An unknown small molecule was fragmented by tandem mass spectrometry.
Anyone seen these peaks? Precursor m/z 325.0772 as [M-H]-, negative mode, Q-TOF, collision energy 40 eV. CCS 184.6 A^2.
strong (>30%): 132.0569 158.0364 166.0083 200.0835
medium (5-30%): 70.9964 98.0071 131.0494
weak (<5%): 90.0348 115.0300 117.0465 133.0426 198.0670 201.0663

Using [M-H]-, the arithmetic 325.0772 + 1.0073 gives 326.0845 Da for M.
Taking C16H14N4O2S from the 83 candidates at 10 ppm (+2.2 ppm error, RDBE 12).
MS2 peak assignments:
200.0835 C11H10N3O-, loss of C5H3NOS
166.0083 C6H4N3OS-, loss of C10H9NO
158.0364 C8H4N3O-, loss of C8H9NOS
132.0569 C7H6N3-, loss of C9H7NO2S
98.0071 C4H4NS-, loss of C12H9N3O2
Which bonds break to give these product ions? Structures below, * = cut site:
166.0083 *c1noc(-c2scnc2C)n1
158.0364 *Nc1cccc(-c2noc(*)n2)c1
98.0071 *c1scnc1C
With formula C16H14N4O2S, the structure that explains the spectrum is Cc1ncsc1-c1nc(-c2cccc(NC(=O)C3CC3)c2)no1.
